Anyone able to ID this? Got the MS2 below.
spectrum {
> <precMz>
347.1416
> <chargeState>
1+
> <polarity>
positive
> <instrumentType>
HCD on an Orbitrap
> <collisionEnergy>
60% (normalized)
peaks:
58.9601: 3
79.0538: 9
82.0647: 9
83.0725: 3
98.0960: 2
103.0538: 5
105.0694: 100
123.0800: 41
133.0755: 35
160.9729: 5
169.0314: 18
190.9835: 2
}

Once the [M+H]+ adduct is accounted for, M = 347.1416 - 1.0073 = 346.1343 Da.
42 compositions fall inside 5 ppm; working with C18H22N2O3S (-2.3 ppm; RDBE 9).
Reading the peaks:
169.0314 C8H9O2S+, loss of C10H14N2O
133.0755 C8H9N2+, loss of C10H14O3S
105.0694 C8H9+, loss of C10H14N2O3S
103.0538 C8H7+, loss of C10H16N2O3S
82.0647 C5H8N+, loss of C13H15NO3S
The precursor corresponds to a C18H22N2O3S species with structure Cc1ccc(S(=O)(=O)N2CCCC(Oc3ccncc3)C2)c(C)c1.
